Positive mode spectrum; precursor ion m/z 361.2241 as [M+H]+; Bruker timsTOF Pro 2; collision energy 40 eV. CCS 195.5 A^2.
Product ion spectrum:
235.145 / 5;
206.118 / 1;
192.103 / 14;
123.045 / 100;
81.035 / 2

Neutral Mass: 360.2161
Precursor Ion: C19H29N4O3+
Fragments: 235.145 C13H19N2O2+, 192.103 C11H14NO2+, 123.045 C7H7O2+
Formula: C19H28N4O3
Rdbe: 8
Groups: amide, tertiary amine, piperidine, furan
Smiles: CCCCc1noc(CN2CCC(NC(=O)c3cc(C)oc3C)CC2)n1
